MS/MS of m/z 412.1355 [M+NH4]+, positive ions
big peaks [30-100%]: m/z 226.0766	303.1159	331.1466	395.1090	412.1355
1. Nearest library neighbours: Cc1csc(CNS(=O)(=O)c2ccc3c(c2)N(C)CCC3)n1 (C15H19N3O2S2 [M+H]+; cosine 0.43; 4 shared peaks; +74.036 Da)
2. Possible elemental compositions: C15H26ClF3O2S2 (+0.5 ppm), C10H24ClN4O8P (-0.9 ppm), C18H22N2O4S2 (-1.1 ppm), C19H23O5PS (+3.3 ppm), C11H27N2O7PS2 (+4.9 ppm); 90 CHNOPSFCl formulas within 5 ppm
3. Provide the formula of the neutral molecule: C18H22N2O4S2
4. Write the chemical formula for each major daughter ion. 395.1090 C18H23N2O4S2+; 303.1159 C16H19N2O2S+; 226.0766 C10H14N2O2S+
5. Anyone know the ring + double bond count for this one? 9
6. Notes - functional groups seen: aniline nitrogen, sulfonamide, benzene ring
7. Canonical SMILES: Cc1ccc(N2CCCS2(=O)=O)cc1NS(=O)(=O)CCc1ccccc1
8. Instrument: Orbitrap ID-X
9. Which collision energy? NCE 15%
